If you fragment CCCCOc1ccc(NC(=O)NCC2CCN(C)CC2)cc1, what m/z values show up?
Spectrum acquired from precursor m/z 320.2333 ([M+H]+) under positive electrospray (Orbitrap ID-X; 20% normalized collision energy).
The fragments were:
(112.112, 6)
(129.139, 10)
(155.118, 100)
(320.233, 97)
